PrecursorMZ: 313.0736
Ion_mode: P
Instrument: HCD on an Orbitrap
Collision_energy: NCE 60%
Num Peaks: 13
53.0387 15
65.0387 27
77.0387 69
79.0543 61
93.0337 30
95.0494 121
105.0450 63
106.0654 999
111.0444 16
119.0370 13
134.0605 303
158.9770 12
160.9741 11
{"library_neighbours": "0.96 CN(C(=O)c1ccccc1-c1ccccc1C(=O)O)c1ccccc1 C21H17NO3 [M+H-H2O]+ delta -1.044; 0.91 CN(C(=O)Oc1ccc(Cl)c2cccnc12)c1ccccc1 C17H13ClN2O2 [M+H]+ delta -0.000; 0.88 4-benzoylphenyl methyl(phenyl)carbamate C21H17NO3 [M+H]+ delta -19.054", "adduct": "[M+H]+", "candidate_formulas": "C7H11ClF2N8O2 (+0.5 ppm), C17H13ClN2O2 (-0.7 ppm), C12H14Cl2N6 (+2.0 ppm), C10H13ClN8S (-2.9 ppm), C12H16ClF3N2S (-3.7 ppm); 32 CHNOPSFCl formulas within 5 ppm", "formula": "C17H13ClN2O2", "fragments": "134.0605 C8H8NO+; 106.0654 C7H8N+; 77.0387 C6H5+", "diagnostic_ions": "77.0387 = phenyl", "rdbe": "12", "smiles": "CN(C(=O)Oc1ccnc2cc(Cl)ccc12)c1ccccc1"}
